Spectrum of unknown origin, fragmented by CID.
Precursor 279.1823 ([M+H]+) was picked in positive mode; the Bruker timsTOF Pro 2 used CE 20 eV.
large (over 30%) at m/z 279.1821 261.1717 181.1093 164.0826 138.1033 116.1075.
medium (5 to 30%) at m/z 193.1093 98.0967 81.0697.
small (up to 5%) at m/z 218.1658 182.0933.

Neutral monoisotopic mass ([M+H]+): 279.1823 - 1.0073 = 278.1750 Da
Exam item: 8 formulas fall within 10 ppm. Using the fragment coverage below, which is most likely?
C14H22N4O2 +2.7 ppm, 100%
C12H27N2O3P -3.3 ppm, 100%
C13H27ClN2O2 -3.9 ppm, 73%
C9H23ClN8 +5.8 ppm, 64%
C13H26O6 +7.5 ppm, 32%
Coverage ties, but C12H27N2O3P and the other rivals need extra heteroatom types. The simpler C14H22N4O2 is right (+2.7 ppm; RDBE 6).
Fragment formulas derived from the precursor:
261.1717 C14H21N4O+, loss of water (H2O)
181.1093 C8H13N4O+, loss of C6H10O
164.0826 C8H10N3O+, loss of C6H13NO
138.1033 C7H12N3+, loss of C7H11NO2
116.1075 C6H14NO+, loss of C8H9N3O
Substructures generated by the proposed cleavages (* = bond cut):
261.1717 *C1CCCC1CNC(=O)Nc1cc(C2CC2)n(C)n1
181.1093 *NC(=O)Nc1cc(C2CC2)n(C)n1
164.0826 *C(=O)Nc1cc(C2CC2)n(C)n1
138.1033 *Nc1cc(C2CC2)n(C)n1
The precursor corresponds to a C14H22N4O2 species with structure Cn1nc(NC(=O)NCC2CCCC2O)cc1C1CC1.
